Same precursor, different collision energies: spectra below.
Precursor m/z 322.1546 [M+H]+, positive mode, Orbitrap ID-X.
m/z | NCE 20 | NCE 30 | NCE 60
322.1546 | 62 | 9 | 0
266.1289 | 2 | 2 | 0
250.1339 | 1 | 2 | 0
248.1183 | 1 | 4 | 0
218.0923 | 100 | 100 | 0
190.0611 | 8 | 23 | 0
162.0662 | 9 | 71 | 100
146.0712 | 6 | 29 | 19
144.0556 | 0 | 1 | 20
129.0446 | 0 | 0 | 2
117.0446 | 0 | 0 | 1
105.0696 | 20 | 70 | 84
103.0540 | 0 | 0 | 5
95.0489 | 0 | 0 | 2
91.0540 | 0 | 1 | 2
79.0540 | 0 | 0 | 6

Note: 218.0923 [C11H12N3O2+] is the top peak at low CE, replaced by 162.0662 [C8H8N3O+] once the energy is high.
FRAGMENTS: 218.0923 C11H12N3O2+, 190.0611 C9H8N3O2+, 162.0662 C8H8N3O+, 146.0712 C8H8N3+, 144.0556 C8H6N3+, 105.0696 C8H9+
FORMULA: C19H19N3O2
SMILES: CCOC(=O)c1nc(NC(C)c2ccccc2)c2ccccc2n1
